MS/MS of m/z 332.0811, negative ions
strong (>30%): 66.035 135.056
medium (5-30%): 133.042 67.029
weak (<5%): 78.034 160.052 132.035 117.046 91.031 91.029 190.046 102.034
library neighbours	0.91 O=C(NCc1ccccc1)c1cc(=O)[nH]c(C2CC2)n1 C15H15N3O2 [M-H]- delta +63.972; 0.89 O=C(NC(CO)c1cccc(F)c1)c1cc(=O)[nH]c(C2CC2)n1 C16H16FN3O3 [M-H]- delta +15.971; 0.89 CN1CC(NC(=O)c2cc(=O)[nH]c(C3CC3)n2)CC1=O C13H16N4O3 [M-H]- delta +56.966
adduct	[M-H]-
neutral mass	333.0880
formula	C16H16ClN3O3
smiles	O=C(NC(CO)c1cccc(Cl)c1)c1cc(=O)[nH]c(C2CC2)n1
instrument	Bruker timsTOF Pro 2
collision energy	60 eV
ccs	184.9
